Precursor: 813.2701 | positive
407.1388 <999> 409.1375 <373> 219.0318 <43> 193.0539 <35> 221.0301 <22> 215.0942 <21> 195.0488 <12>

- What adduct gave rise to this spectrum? [2M+H]+
- Which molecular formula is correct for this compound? C21H19ClN6O
- Formula, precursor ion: C42H39Cl2N12O2+
- Which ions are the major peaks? 407.1388 C21H20ClN6O+; 219.0318 C11H8ClN2O+
- Annotation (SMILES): Cc1nc(-c2ccc(C)c(NC(=O)c3cnn(-c4cccc(Cl)c4)c3C)c2)n[nH]1
- Which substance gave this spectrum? 1-(3-chlorophenyl)-5-methyl-N-[2-methyl-5-(5-methyl-1H-1,2,4-triazol-3-yl)phenyl]-1H-pyrazole-4-carboxamide
- Which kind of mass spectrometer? Bruker timsTOF Pro 2
- Which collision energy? stepped 20/40/60 eV
- CCS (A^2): 284.9
